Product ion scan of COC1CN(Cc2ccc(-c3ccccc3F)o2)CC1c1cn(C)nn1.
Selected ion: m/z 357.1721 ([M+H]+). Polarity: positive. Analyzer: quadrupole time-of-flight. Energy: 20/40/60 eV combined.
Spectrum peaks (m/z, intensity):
123.025, 6; 127.055, 11 (C10H7+); 146.053, 12 (C10H7F+); 175.056, 100 (C11H8FO+)
